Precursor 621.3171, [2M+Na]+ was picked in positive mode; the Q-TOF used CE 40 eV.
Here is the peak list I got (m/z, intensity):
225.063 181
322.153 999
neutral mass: 299.1634
formula: C17H21N3O2
rdbe: 9
groups: lactam; urea; benzene ring
smiles: C=CCN(CC=C)C(=O)NC1CCN(c2ccccc2)C1=O
